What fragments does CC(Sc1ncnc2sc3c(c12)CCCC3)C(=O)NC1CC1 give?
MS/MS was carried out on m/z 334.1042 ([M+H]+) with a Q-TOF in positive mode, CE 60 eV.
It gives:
- 30-100%: 176.9834	187.0334	189.0489	219.0054	221.0211	249.0528
- 5-30%: 133.0113	135.0270	160.0222	161.0189	162.0365	167.9942	185.0174	188.0408	196.0255	223.0366
